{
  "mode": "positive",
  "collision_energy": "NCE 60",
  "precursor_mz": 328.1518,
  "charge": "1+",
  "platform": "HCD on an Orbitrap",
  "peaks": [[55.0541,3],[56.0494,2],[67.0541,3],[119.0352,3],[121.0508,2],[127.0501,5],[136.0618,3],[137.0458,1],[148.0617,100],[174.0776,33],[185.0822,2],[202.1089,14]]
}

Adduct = [M+H]+
Formula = C15H17N7O2
Smiles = COc1cnc(OC2CCN(c3ncnc4nc[nH]c34)CC2)nc1
